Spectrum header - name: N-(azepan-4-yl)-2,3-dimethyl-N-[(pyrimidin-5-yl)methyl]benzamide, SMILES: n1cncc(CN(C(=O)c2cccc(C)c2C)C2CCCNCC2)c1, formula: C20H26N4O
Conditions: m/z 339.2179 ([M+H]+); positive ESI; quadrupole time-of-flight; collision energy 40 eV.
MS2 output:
pic 133.066 intensité 100, pic 105.070 intensité 46, pic 98.096 intensité 10,
pic 77.039 intensité 3, pic 103.056 intensité 2
